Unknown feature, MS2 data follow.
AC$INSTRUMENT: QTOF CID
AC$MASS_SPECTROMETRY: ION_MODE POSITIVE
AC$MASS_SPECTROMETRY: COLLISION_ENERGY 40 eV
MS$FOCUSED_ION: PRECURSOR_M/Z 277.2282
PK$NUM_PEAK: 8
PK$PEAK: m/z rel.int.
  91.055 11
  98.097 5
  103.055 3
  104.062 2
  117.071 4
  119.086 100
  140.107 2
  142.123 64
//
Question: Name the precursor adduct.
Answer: [M+H]+
Question: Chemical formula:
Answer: C17H28N2O
Question: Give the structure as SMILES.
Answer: Cc1ccc(CNCC2CCN(CCO)CC2)c(C)c1
